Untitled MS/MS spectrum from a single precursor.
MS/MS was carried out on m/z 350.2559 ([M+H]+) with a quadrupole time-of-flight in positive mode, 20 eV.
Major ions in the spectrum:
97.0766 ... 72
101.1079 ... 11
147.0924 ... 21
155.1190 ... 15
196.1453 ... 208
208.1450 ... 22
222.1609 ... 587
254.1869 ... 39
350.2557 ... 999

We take [M+H]+, so the intact neutral weighs 350.2559 - 1.0073 = 349.2486 Da.
10 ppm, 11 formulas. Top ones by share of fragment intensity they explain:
C15H32FN5O3 -0.8 ppm, 98%
C18H31N5O2 +2.4 ppm, 100%
C13H29F2N9 -7.9 ppm, 96%
Since C18H31N5O2 explains more fragment intensity than any rival, it was chosen (+2.4 ppm, RDBE 6).
Explaining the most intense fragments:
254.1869 C13H24N3O2+, loss of C5H8N2
222.1609 C12H20N3O+, loss of C6H12N2O
196.1453 C10H18N3O+, loss of C8H14N2O
97.0766 C5H9N2+, loss of C13H23N3O2
Output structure COC1CC(c2nc(C)c(C)[nH]2)N(CCC(=O)N2CCN(C)CC2)C1, formula C18H31N5O2.
